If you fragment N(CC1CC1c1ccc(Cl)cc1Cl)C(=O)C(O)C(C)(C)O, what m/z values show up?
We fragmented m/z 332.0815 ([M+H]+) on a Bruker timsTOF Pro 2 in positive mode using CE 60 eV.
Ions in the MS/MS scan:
{"moz": [123.000,127.055,128.063,129.071,149.016,158.977,162.023,163.032,164.039],
 "ab": [5,16,44,100,3,49,2,3,9]}
